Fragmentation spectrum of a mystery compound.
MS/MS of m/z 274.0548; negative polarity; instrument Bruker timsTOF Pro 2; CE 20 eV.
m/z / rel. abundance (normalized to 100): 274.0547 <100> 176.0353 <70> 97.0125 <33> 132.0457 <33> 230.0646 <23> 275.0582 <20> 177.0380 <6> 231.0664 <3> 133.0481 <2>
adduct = [M-H]-
neutral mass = 275.0616
formula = C14H13NO3S
rdbe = 9
groups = carboxylic acid, amide, benzene ring, thiophene
smiles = Cc1ccc(C(=O)Nc2ccc(C(=O)O)c(C)c2)s1
